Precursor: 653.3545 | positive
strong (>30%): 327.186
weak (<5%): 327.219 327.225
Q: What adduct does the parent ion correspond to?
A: [2M+H]+
Q: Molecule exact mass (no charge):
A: 326.1743
Q: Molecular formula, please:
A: C18H22N4O2
Q: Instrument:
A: Bruker timsTOF Pro 2
Q: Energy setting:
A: 20 eV
Q: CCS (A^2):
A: 238.3
